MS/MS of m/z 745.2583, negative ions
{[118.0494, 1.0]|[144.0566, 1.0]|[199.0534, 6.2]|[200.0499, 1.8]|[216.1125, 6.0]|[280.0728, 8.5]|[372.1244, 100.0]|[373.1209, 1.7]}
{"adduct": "[2M-H]-", "formula": "C16H19N7O2S", "smiles": "CC1CCCc2nc(S(=O)(=O)Nc3ncn(Cc4ccncc4)n3)cn21", "instrument": "Bruker timsTOF Pro 2", "collision_energy": "stepped 20/40/60 eV", "ccs": "270.2"}
